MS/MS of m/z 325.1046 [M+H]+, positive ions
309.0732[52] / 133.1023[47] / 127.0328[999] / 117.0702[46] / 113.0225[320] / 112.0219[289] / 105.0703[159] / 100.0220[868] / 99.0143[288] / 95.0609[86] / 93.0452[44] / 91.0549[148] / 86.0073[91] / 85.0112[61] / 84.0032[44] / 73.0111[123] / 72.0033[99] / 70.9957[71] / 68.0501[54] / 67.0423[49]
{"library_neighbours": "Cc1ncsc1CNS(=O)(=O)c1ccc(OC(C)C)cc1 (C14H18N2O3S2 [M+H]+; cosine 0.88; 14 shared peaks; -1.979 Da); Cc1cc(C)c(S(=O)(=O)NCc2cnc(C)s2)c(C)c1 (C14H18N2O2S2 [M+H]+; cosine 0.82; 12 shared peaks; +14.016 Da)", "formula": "C15H20N2O2S2", "fragments": "309.0732 C14H17N2O2S2+; 133.1023 C10H13+; 127.0328 C5H7N2S+; 117.0702 C9H9+; 112.0219 C5H6NS+; 100.0220 C4H6NS+; 99.0143 C4H5NS+; 86.0073 C3H4NS+", "smiles": "CC(C)(C)c1ccc(S(=O)(=O)NCc2scnc2C)cc1", "instrument": "Bruker timsTOF Pro 2", "collision_energy": "60 eV", "ccs": "184.7"}
